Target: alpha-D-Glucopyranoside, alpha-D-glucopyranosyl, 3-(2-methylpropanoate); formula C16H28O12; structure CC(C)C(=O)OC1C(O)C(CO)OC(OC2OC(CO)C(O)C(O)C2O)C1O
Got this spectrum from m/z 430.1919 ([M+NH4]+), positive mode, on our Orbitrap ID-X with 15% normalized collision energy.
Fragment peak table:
strong (>30%): 145.0495 [C6H9O4+] 233.1024 [C10H17O6+]
medium (5-30%): 127.0387 [C6H7O3+] 251.1129 [C10H19O7+]
weak (<5%): 97.0281 [C5H5O2+] 197.0811 [C10H13O4+] 215.0919 [C10H15O5+]
